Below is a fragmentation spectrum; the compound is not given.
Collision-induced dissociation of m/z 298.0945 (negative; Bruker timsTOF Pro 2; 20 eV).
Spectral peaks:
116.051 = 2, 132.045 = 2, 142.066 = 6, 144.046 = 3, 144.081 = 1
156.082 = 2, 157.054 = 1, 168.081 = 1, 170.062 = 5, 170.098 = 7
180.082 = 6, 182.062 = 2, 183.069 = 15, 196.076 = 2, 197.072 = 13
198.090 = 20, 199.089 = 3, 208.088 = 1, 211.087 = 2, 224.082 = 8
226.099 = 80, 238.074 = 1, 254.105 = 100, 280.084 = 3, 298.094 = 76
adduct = [M-H]-
neutral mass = 299.1018
precursor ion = C14H12N5O3-
fragments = 254.105 C13H12N5O-; 183.069 C10H7N4-; 170.098 C12H12N-
neutral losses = CO2 (carbon dioxide) to 254.105
formula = C14H13N5O3
rdbe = 11
groups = carboxylic acid, lactam, benzene ring
smiles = O=C(O)CCC12CCC(=O)N1c1ccccc1-c1nnnn12
